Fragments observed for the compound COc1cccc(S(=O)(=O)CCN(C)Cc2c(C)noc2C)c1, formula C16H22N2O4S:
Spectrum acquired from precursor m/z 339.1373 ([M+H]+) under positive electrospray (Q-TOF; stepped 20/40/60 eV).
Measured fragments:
m/z 68.050 [42%] [C4H6N+] 108.057 [6%] [C7H8O+] 110.061 [100%] [C6H8NO+] 228.070 [5%] [C10H14NO3S+] 230.085 [70%] [C10H16NO3S+] 232.082 [5%] 339.137 [9%] [C16H23N2O4S+].
